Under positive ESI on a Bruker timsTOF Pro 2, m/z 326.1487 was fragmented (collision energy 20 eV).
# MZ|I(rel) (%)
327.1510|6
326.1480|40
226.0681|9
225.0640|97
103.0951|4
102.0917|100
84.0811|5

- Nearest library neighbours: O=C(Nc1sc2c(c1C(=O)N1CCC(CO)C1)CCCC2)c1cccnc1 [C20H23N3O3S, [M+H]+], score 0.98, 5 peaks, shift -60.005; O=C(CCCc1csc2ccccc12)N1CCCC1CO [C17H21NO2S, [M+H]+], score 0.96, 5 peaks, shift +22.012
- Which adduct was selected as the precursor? [M+H]+
- Candidate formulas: C16H21F2N3S (-3.1 ppm), C10H20F5N3O3 (-3.3 ppm), C16H18F3N3O (+3.8 ppm); 37 CHNOPSFCl formulas within 10 ppm
- Elemental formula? C16H18F3N3O
- Assign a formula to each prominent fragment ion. 225.0640 C11H8F3N2+, 102.0917 C5H12NO+, 84.0811 C5H10N+
- Predicted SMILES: n1[nH]cc(CNC2CCC(O)C2)c1-c1ccc(C(F)(F)F)cc1
